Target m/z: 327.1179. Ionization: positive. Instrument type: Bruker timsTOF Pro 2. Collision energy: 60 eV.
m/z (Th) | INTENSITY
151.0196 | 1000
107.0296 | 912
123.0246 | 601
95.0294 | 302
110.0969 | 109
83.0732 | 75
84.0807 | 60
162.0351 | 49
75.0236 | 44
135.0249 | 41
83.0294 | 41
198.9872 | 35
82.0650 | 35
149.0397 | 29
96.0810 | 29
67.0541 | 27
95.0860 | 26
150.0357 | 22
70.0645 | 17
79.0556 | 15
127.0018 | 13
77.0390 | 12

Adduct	[M+H]+
Candidate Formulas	C15H19FN2O3S (+1.8 ppm), C10H23ClN6S2 (-2.4 ppm), C20H16F2O2 (-3.7 ppm); 63 CHNOPSFCl formulas within 10 ppm
Formula	C15H19FN2O3S
Precursor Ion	C15H20FN2O3S+
Smiles	c1cc2oc(S(=O)(=O)N3CCCCC3CCN)cc2cc1F
